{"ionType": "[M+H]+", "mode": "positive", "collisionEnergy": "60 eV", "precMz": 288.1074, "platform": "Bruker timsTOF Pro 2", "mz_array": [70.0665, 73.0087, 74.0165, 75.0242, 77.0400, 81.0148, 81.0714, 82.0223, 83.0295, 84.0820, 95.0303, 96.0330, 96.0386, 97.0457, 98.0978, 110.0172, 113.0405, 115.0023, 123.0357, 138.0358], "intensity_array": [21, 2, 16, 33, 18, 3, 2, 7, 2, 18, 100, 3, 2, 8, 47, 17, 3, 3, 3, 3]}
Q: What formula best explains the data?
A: C13H18FNO3S
Q: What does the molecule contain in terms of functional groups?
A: methoxy, sulfonamide, benzene ring, aryl fluoride
Q: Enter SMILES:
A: O=S(=O)(c1cc(F)ccc1OC)N1CCCCCC1
